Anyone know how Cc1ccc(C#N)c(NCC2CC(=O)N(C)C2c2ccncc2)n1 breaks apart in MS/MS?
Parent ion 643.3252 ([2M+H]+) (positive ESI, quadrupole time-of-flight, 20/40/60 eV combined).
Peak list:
S [30-100%]:
322.166 [C18H20N5O+]
M [5-30%]:
80.048 [C5H6N+], 189.102 [C11H13N2O+]
W [0-5%]:
107.060 [C6H7N2+], 110.063, 146.060 [C9H8NO+], 146.072 [C8H8N3+]
